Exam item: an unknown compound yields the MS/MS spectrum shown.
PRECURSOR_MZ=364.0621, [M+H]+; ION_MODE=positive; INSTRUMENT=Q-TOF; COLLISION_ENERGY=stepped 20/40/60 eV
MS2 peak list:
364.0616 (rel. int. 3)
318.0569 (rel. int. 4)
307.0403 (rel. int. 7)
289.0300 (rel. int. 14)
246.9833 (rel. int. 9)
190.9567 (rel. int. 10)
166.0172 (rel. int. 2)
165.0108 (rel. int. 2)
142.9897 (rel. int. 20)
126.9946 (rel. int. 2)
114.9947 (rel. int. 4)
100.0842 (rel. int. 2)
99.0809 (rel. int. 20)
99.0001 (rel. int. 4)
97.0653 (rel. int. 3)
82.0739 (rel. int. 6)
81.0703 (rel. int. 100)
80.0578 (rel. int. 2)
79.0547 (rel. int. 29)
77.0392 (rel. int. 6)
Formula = C14H18ClNO6S
Smiles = O=C(O)CNS(=O)(=O)c1cc(Cl)ccc1OCC1CCCCO1
